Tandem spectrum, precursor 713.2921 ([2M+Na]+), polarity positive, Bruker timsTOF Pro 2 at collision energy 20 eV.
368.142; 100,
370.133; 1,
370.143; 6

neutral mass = 345.1511
formula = C18H23N3O2S
rdbe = 9
